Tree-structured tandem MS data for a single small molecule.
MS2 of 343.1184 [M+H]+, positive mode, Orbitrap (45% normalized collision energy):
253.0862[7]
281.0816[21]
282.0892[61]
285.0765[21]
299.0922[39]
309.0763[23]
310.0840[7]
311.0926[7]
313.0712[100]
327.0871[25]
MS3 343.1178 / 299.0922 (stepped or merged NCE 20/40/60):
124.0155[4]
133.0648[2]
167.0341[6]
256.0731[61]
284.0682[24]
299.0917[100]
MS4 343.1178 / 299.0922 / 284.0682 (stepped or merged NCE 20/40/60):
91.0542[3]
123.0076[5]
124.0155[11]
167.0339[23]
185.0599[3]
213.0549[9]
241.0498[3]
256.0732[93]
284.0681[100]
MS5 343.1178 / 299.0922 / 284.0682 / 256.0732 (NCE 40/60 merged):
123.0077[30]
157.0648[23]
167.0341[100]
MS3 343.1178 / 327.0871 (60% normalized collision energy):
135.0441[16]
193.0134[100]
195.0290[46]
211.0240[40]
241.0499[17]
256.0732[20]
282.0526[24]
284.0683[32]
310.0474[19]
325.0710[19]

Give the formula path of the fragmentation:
C19H19O6+, minus C2H4O gives C17H15O5+, minus CH3 gives C16H12O5+, minus CO gives C15H12O4+
C19H19O6+, minus CH4 gives C18H15O6+
1. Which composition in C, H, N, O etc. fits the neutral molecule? C19H18O6
2. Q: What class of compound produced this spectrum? Phenylpropanoids and polyketides > Flavonoids > O-methylated flavonoids
3. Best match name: Scutellarein tetramethyl ether
4. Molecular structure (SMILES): COc1ccc(-c2cc(=O)c3c(OC)c(OC)c(OC)cc3o2)cc1
5. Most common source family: Lamiaceae
